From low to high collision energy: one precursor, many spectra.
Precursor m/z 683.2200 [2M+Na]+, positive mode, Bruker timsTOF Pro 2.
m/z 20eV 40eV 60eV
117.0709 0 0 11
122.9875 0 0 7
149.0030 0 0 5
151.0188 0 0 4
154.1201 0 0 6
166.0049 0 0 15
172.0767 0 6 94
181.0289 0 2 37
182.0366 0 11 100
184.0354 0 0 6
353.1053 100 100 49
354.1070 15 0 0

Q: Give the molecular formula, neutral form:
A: C16H18N4O2S
Q: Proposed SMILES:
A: c1ccc(-c2cnc(C(C)Sc3nncn3CCOC)o2)cc1
